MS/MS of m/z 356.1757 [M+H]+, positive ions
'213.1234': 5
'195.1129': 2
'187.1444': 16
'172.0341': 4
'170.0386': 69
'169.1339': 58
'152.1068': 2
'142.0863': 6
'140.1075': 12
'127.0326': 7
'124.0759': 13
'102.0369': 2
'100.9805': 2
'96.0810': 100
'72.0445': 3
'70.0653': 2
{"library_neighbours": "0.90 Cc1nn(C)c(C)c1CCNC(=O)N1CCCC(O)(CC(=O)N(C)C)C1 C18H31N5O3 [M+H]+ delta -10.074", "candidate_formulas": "C13H19F2N9O (+1.0 ppm), C15H25N5O3S (+1.7 ppm), C11H24F2N7O2P (-3.6 ppm), C12H29N5O3S2 (-7.8 ppm), C13H24F3N5OS (+8.6 ppm); 46 CHNOPSFCl formulas within 10 ppm", "formula": "C15H25N5O3S", "smiles": "CCCc1nnc(NC(=O)N2CCCC(O)(CC(=O)N(C)C)C2)s1", "instrument": "Bruker timsTOF Pro 2", "collision_energy": "40 eV", "ccs": "183.0"}
